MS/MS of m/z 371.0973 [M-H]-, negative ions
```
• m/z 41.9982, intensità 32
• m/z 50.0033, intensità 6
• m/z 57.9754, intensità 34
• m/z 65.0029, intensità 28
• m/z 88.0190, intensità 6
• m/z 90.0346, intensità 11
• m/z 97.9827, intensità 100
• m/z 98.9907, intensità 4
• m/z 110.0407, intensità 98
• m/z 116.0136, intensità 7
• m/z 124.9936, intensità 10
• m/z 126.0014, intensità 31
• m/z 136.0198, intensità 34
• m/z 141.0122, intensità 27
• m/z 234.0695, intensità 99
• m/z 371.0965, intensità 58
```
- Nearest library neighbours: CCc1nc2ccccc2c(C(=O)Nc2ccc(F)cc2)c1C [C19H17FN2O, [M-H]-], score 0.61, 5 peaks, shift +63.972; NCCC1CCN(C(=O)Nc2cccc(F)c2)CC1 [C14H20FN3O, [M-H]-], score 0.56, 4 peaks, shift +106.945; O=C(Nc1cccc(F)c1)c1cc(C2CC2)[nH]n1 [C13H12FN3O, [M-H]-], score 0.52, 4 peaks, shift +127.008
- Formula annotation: C18H17FN4O2S
- Present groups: urea; benzene ring; piperidine; furan; aryl fluoride
- Structural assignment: O=C(Nc1ccc(F)cc1)N1CCC(c2nnc(-c3ccco3)s2)CC1
- Instrument: Orbitrap ID-X, MSn scans merged into one pseudo-MS2
- Collision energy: NCE 20/30/40/60 merged
